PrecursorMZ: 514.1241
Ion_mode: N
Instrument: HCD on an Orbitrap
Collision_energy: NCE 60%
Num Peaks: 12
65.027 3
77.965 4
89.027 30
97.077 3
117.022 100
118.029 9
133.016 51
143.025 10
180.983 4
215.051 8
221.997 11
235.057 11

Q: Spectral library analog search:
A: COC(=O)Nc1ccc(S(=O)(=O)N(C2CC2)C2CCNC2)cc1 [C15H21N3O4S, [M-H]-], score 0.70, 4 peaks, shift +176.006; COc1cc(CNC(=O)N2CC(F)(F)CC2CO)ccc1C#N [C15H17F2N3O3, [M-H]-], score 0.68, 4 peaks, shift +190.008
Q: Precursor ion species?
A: [M-H]-
Q: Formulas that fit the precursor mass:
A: C19H26Cl2F3N5O4 (0.0 ppm), C21H27F5NO4PS (-0.9 ppm), C25H23F2N3O5S (-2.5 ppm), C21H24F6NO5P (+3.4 ppm), C16H26Cl2F2N9O2P (+4.2 ppm); 234 CHNOPSFCl formulas within 5 ppm
Q: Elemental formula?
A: C25H23F2N3O5S
Q: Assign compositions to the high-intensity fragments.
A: 118.029 C7H4NO-, 117.022 C7H3NO-, 97.077 C5H9N2-, 89.027 C6H3N-, 77.965 NO2S-, 65.027 C4H3N-
Q: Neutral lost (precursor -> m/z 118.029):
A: C18H18F2N2O4S
Q: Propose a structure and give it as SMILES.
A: CC(C)(C)NC(=O)NS(=O)(=O)c1cc(C#N)ccc1Oc1cccc(-c2ccc(OC(F)F)cc2)c1
